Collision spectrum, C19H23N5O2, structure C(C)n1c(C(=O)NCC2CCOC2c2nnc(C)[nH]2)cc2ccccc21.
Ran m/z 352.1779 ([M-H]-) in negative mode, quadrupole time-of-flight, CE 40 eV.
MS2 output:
strong (>30%): 116.0506 122.0725
medium (5-30%): 134.0724 152.0831
weak (<5%): 110.0358 187.0873 352.1778
Ion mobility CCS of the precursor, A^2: 189.8
